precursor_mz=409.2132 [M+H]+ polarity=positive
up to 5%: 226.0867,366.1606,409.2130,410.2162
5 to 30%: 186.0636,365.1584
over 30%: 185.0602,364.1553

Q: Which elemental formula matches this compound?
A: C24H28N2O4
Q: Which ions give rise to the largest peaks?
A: 364.1553 C22H22NO4+; 185.0602 C12H9O2+
Q: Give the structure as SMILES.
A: N(CC(c1ccc(OC)c(OC)c1)N(C)C)C(=O)c1cc2ccccc2cc1OC
Q: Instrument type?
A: Bruker timsTOF Pro 2
Q: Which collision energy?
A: 20 eV
Q: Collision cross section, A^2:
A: 207.3
